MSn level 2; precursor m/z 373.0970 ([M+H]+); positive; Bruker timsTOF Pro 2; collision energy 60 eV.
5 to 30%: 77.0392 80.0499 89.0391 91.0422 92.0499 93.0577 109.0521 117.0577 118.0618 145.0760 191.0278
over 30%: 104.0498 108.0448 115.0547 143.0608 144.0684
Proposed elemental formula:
C17H16N4O4S
Suggested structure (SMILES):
NC(=O)COc1ccc(NS(=O)(=O)c2cnn(-c3ccccc3)c2)cc1
Which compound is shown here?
2-[4-(1-phenyl-1H-pyrazole-4-sulfonamido)phenoxy]acetamide
